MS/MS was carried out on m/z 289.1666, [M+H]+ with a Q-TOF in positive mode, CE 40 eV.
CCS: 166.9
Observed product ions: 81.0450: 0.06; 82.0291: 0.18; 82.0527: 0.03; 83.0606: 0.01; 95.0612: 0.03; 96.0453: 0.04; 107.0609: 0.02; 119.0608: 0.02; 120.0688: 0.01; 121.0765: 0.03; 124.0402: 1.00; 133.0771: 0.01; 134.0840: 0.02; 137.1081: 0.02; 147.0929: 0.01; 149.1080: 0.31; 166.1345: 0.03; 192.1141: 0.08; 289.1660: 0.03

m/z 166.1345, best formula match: C9H16N3+
m/z 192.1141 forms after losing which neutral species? C5H7NO
Proposed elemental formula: C15H20N4O2
Degree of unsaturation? 8
Write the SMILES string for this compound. C1CC(Cc2ncc[nH]2)CCN1C(=O)c1nc(C)oc1C
Compound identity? 1-(2,5-dimethyl-1,3-oxazole-4-carbonyl)-4-[(1H-imidazol-2-yl)methyl]piperidine
